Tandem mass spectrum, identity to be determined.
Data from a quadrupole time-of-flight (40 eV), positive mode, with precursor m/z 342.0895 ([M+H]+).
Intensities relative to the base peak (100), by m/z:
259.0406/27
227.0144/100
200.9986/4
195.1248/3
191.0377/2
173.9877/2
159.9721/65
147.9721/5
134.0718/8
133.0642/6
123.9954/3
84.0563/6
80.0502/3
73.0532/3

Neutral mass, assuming [M+H]+: 342.0895 - 1.0073 = 341.0822 Da.
89 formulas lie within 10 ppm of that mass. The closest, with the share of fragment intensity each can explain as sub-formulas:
C11H16N7O2PS -0.5 ppm, 100%
C10H12FN9O2S +1.0 ppm, 100%
C9H14ClF2N7O3 +2.2 ppm, 100%
C10H20N3O6PS +3.5 ppm, 100%
C14H17Cl2N5O +3.5 ppm, 100%
Parsimony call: C14H17Cl2N5O (+3.5 ppm, RDBE 8) beats C11H16N7O2PS, which covers the fragments equally but needs more heteroatom kinds.
Sub-formulas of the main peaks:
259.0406 C11H13Cl2N2O+, loss of C3H5N3
227.0144 C10H9Cl2N2+, loss of C4H9N3O
200.9986 C8H7Cl2N2+, loss of C6H11N3O
159.9721 C6H4Cl2N+, loss of C8H14N4O
147.9721 C5H4Cl2N+, loss of C9H14N4O
134.0718 C7H8N3+, loss of C7H10Cl2N2O
84.0563 C3H6N3+, loss of C11H12Cl2N2O
Substructure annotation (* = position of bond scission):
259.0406 *C1CC(OC)CN1Cc1ncc(Cl)cc1Cl
227.0144 *C1CC(*)N(Cc2ncc(Cl)cc2Cl)C1
159.9721 *Cc1ncc(Cl)cc1Cl
147.9721 *c1ncc(Cl)cc1Cl
Annotation: COC1CC(c2nc(C)n[nH]2)N(Cc2ncc(Cl)cc2Cl)C1, C14H17Cl2N5O
